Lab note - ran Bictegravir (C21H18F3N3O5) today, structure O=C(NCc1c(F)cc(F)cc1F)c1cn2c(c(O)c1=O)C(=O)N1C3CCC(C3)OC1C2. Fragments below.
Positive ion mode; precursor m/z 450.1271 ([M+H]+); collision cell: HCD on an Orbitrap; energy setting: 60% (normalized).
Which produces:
60.0443 : 13
67.0541 : 6
84.0807 : 2
126.0911 : 10
138.0185 : 2
145.0258 : 81
154.0133 : 7
168.0290 : 4
177.0294 : 6
195.0399 : 10
196.0238 : 14
200.0188 : 9
223.0349 : 4
241.0452 : 8
245.0918 : 14
261.0865 : 7
279.0974 : 21
289.0818 : 7
307.0922 : 100
